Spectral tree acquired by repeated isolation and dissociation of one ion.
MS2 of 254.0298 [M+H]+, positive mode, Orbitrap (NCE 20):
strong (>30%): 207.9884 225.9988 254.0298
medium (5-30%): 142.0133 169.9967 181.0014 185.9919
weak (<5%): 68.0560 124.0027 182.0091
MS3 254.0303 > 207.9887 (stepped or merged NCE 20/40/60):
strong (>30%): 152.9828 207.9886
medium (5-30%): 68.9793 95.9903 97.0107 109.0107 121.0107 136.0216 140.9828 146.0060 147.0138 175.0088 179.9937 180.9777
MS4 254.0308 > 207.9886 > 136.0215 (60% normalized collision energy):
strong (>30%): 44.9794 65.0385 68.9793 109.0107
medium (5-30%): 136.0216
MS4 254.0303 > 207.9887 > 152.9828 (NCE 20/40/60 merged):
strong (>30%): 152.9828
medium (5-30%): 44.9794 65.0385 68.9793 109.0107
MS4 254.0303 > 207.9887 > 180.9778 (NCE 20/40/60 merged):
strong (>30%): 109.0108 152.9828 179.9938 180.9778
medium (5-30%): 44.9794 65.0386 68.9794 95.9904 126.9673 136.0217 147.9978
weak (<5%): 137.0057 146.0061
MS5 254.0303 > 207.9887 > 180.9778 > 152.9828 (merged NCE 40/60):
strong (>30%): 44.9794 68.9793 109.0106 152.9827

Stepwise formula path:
C11H12NO2S2+ -(C2H6O)-> C9H6NOS2+ -(C2OS)-> C7H6NS+
C11H12NO2S2+ -(C2H6O)-> C9H6NOS2+ -(C2HNO)-> C7H5S2+
C11H12NO2S2+ -(C2H6O)-> C9H6NOS2+ -(CHN)-> C8H5OS2+ -(CO)-> C7H5S2+
Assigned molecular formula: C11H11NO2S2. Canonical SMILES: CCOC(=O)c1c(-c2cccs2)csc1N.
